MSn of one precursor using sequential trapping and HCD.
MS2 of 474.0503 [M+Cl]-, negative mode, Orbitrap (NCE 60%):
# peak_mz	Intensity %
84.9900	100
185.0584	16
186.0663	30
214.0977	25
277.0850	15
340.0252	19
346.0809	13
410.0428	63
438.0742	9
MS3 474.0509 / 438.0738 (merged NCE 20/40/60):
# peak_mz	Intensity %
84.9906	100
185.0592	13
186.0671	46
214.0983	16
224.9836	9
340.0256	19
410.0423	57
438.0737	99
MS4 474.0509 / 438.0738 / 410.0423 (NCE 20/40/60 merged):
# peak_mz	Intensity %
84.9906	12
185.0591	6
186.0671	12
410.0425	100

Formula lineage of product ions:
C19H16ClF3N3O4S-, minus ClH gives C19H15F3N3O4S-, minus C2H4 gives C17H11F3N3O4S-
FORMULA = C19H16F3N3O4S
SMILES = CCOc1ccc(-c2cccc(NS(=O)(=O)c3ccc(OC(F)(F)F)cc3)c2)nn1
